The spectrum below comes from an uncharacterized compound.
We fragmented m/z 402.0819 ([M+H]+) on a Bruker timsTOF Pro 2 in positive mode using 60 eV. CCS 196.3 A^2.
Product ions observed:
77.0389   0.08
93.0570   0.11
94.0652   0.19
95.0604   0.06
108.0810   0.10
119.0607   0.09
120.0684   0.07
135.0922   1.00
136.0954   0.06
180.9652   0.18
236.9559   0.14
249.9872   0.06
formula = C19H20BrN3O2
smiles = c12cc(Br)cc(C)c1oc(C(=O)N(C)C1CCCc3c1cnn3C)c2
name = 5-bromo-N,7-dimethyl-N-(1-methyl-4,5,6,7-tetrahydro-1H-indazol-4-yl)-1-benzofuran-2-carboxamide
